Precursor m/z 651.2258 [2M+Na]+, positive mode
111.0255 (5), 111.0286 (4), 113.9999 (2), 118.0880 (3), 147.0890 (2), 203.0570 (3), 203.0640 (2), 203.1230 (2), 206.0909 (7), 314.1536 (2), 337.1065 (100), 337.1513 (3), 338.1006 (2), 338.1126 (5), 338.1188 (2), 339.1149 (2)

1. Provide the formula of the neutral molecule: C16H15FN4O2
2. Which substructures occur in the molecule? amide, benzene ring, pyrazole, aryl fluoride
3. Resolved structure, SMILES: Cc1cnc(CNC(=O)c2cnn(-c3ccc(F)cc3)c2C)o1
4. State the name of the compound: 1-(4-fluorophenyl)-5-methyl-N-[(5-methyl-1,3-oxazol-2-yl)methyl]-1H-pyrazole-4-carboxamide
5. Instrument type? Bruker timsTOF Pro 2
6. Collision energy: 60 eV
7. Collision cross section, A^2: 250.9
